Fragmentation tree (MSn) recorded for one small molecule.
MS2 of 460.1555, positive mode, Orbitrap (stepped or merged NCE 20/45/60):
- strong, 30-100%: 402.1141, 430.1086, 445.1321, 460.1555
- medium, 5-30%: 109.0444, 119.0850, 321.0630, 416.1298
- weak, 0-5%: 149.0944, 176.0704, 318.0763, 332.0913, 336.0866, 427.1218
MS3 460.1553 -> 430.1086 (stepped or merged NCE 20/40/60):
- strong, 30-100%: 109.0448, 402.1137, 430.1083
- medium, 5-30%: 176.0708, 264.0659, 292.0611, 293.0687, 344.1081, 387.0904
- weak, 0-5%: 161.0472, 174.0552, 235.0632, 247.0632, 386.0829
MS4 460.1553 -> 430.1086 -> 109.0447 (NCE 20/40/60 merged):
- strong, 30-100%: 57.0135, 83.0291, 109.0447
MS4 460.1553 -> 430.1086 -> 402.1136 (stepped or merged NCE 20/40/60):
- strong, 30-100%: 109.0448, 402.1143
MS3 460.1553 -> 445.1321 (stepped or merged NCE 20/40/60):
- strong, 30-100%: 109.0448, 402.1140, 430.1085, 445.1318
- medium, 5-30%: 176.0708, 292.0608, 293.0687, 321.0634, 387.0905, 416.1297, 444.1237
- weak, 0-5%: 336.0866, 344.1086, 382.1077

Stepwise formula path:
C27H23FNO5+ -(C2H6)-> C25H17FNO5+ -(C18H11NO5)-> C7H6F+
C27H23FNO5+ -(C2H6)-> C25H17FNO5+ -(CO)-> C24H17FNO4+
C27H23FNO5+ -(CH3)-> C26H20FNO5+
Adduct: [M+H]+
Formula: C27H22FNO5
Smiles: COc1ccc2c(Cc3ccccc3F)c3n(c(=O)c2c1OC)CCc1cc2c(cc1-3)OCO2
Name: KRN5
